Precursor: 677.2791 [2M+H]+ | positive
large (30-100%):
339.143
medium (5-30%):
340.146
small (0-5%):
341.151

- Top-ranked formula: C16H17F3N4O
- Instrument: Bruker timsTOF Pro 2
- Collision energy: 20 eV
- CCS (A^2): 248.9
